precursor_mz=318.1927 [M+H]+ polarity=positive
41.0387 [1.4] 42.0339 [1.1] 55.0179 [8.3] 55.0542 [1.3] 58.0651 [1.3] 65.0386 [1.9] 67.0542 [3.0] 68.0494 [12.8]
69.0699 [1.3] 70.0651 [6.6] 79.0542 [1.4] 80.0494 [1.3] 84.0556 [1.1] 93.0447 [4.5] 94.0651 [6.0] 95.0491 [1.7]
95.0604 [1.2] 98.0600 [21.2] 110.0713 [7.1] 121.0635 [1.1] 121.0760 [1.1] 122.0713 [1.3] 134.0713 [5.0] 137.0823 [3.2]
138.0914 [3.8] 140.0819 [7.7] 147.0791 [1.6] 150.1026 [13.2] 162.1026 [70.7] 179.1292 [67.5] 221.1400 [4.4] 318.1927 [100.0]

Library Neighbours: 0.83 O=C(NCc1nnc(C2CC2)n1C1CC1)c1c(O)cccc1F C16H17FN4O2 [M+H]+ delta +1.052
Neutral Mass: 317.1852
Formula: C16H23N5O2
Smiles: O=C(CC1CCCC(=O)N1)NCc1nnc(C2CC2)n1C1CC1
Instrument: Orbitrap ID-X, MSn scans merged into one pseudo-MS2
Collision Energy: NCE 20/40/45/60 merged
